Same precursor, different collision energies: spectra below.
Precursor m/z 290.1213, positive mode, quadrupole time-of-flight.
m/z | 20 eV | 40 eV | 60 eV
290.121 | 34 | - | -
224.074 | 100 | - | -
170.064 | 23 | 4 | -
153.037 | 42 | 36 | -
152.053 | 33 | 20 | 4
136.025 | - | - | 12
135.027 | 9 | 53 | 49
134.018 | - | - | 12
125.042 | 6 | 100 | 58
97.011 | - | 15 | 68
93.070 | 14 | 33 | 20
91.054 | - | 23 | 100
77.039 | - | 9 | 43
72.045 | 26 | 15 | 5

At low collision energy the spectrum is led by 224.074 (C11H14NO2S+); at high energy, 91.054 (C7H7+) takes over.
{"adduct": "[M+H-NH3]+", "fragments": "224.074 C11H14NO2S+; 170.064 C8H12NOS+; 152.053 C8H10NS+; 97.011 C5H5S+; 93.070 C7H9+; 91.054 C7H7+; 77.039 C6H5+", "formula": "C16H22N2O2S", "smiles": "CC(C)(CC#N)CS(=O)(=O)NC1CCCc2ccccc21"}
